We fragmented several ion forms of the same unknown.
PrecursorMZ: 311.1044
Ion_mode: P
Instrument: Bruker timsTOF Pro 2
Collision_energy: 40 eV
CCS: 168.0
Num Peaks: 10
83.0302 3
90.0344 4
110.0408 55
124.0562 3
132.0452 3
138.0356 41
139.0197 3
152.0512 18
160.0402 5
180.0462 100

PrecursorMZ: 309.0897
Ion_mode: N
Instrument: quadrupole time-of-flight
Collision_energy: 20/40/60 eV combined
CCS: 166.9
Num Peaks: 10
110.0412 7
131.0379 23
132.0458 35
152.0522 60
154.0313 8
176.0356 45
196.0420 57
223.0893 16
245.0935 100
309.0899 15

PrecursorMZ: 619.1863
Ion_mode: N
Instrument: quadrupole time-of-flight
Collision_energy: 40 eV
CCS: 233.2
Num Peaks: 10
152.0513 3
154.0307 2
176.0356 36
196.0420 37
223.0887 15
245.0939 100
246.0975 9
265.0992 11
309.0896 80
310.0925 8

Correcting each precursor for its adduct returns 310.0971 from 311.1044 as [M+H]+, 310.0970 from 309.0897 as [M-H]-, 310.0968 from 619.1863 as [2M-H]-.
Q: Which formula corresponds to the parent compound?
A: C14H15FN2O5
Q: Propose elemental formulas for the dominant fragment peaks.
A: from the [M-H]- precursor, 245.0935 C13H13N2O3-; 196.0420 C9H7FNO3-; 176.0356 C9H6NO3-; 152.0522 C8H7FNO-; 132.0458 C8H6NO-
Q: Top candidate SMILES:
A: CC(=O)Nc1cc(C(=O)N2CCOCC2C(=O)O)ccc1F
